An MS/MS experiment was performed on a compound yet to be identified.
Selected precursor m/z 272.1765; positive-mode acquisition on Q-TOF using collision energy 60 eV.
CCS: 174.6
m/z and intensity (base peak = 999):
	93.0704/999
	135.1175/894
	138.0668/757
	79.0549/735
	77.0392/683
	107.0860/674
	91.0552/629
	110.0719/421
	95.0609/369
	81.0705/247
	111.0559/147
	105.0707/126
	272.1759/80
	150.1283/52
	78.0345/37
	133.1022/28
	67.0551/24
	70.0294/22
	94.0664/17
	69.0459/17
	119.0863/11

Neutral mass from [M+H]+: 272.1765 - 1.0073 = 271.1692 Da.
Q: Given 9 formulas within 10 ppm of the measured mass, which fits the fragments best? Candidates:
C13H22FN3O2 -1.4 ppm, 100%
C16H21N3O +2.8 ppm, 100%
C14H26NO2P -3.3 ppm, 75%
C9H18FN9 +8.5 ppm, 86%
C13H25N3OS -9.6 ppm, 100%
Rather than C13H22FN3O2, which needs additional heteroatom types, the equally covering C16H21N3O is selected (+2.8 ppm, RDBE 8).
Sub-formulas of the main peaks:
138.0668 C6H8N3O+, loss of C10H14
135.1175 C10H15+, loss of C6H7N3O
110.0719 C5H8N3+, loss of C11H14O
107.0860 C8H11+, loss of C8H11N3O
95.0609 C5H7N2+, loss of C11H15NO
93.0704 C7H9+, loss of C9H13N3O
79.0549 C6H7+, loss of C10H15N3O
Taken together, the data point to Cc1nccc(C(=O)NC23CC4CC(CC(C4)C2)C3)n1 (C16H21N3O).
